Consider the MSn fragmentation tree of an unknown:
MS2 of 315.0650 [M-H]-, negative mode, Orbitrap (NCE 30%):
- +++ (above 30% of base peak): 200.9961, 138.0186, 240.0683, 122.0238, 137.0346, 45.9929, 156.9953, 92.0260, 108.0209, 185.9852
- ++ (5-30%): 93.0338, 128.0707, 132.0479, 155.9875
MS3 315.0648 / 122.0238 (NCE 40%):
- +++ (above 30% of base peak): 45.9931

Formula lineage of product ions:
C12H15N2O6S-, minus C6H11NO4S gives C6H4NO2-
So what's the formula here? C12H16N2O6S. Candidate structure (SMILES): CC(C)CC(NS(=O)(=O)c1ccccc1[N+](=O)[O-])C(=O)O.
